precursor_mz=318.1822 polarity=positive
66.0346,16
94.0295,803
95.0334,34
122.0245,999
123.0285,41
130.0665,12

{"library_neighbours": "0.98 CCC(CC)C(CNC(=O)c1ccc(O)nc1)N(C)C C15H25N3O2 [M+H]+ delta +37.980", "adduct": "[M+H]+", "formula": "C17H23N3O3", "groups": "amide, pyridine, pyrrolidine", "smiles": "CN(C)C(=O)C1CCCN1C(=O)c1ccnc(OC2CCC2)c1", "instrument": "Bruker timsTOF Pro 2", "collision_energy": "60 eV"}
